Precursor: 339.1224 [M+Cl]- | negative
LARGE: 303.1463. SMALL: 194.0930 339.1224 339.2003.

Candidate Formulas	C11H24F3N2O2P (+0.8 ppm), C9H21N8O2P (+1.6 ppm), C15H20N4O3 (-1.8 ppm), C7H22ClFN8O2 (-2.7 ppm), C15H23ClF2N2 (+4.0 ppm); 12 CHNOPSFCl formulas within 5 ppm
Formula	C15H20N4O3
Fragments	303.1463 C15H19N4O3-, 194.0930 C9H12N3O2-
Smiles	Cc1noc(C)c1CNC(=O)c1n[nH]c2c1CC(C)OC2C
Instrument	Orbitrap ID-X
Collision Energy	NCE 20%
